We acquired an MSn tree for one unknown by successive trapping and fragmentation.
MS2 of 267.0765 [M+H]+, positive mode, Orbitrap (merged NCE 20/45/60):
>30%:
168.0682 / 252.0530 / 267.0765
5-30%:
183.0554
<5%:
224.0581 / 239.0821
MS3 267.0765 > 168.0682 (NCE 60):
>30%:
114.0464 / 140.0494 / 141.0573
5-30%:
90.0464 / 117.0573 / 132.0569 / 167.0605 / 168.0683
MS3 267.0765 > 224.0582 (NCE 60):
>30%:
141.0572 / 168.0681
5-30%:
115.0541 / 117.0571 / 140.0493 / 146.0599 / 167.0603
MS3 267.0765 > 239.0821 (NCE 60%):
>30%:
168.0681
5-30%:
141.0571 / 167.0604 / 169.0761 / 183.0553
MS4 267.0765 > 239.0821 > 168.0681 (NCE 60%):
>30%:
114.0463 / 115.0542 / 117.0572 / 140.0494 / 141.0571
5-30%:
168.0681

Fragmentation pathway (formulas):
C15H11N2O3+ -(C2H3O)-> C13H8N2O2+
C15H11N2O3+ -(CO)-> C14H11N2O2+
Top-ranked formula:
C15H10N2O3
What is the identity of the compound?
Nigakinone
Proposed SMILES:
COc1c(O)c(=O)n2c3ccccc3c3ccnc1c32
